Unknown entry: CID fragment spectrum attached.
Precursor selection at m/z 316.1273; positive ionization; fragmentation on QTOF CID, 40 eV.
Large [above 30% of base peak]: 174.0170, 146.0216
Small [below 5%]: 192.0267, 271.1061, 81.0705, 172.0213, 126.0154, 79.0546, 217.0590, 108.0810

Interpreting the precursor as [M+H]+ gives M = 316.1273 - 1.0073, i.e. 315.1200 Da.
43 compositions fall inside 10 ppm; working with C14H16F3N3O2 (+1.8 ppm; RDBE 7).
Product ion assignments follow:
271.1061 C13H14F3N2O+, loss of formamide (or NH3 + CO) (CH3NO)
174.0170 C7H3F3NO+, loss of C7H14N2O
146.0216 C6H3F3N+, loss of C8H14N2O2
Putative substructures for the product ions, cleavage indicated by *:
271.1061 *C1CCC(C)N(C(=O)c2ccc(C(F)(F)F)nc2)C1
174.0170 *C(=O)c1ccc(C(F)(F)F)nc1
146.0216 *c1ccc(C(F)(F)F)nc1
The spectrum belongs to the C14H16F3N3O2 compound C(=O)(c1ccc(C(F)(F)F)nc1)N1CC(C(N)=O)CCC1C.
